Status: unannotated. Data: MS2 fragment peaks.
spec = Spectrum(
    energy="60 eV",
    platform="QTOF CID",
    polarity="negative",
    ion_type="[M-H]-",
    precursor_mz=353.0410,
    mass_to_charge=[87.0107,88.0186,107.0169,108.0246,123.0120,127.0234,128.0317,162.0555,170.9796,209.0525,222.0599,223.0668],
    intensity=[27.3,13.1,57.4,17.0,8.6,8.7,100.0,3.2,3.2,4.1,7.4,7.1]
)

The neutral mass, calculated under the [M-H]- assumption, is 353.0410 + 1.0073 = 354.0483 Da.
Accurate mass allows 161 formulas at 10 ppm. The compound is C15H12F2N2O4S (-0.9 ppm, 10 rings plus double bonds).
The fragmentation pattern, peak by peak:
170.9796 C6H2FNO2S-, loss of C9H9FNO2
162.0555 C9H8NO2-, loss of C6H3F2NO2S
128.0317 C6H4F2N-, loss of C9H7NO4S
108.0246 C6H3FN-, loss of C9H8FNO4S
88.0186 C6H2N-, loss of C9H9F2NO4S
Bond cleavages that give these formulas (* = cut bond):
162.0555 *c1ccc(N2CCOC2=O)cc1
128.0317 *Nc1ccc(F)cc1F
In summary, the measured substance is O=C1OCCN1c1ccc(S(=O)(=O)Nc2ccc(F)cc2F)cc1, of composition C15H12F2N2O4S.
